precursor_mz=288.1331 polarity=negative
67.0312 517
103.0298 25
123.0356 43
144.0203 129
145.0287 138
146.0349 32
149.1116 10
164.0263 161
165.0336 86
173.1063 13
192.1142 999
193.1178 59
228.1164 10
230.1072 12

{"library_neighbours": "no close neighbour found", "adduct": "[M-H]-", "candidate_formulas": "C13H18F3N3O (+0.6 ppm), C8H21F2N5O2S (+6.8 ppm), C7H21ClFN7O2 (-8.8 ppm); 18 CHNOPSFCl formulas within 10 ppm", "formula": "C13H18F3N3O", "smiles": "O=C(c1cc[nH]n1)N(CCC(F)(F)F)C1CCCCC1", "instrument": "Bruker timsTOF Pro 2", "collision_energy": "40 eV", "ccs": "165.9"}
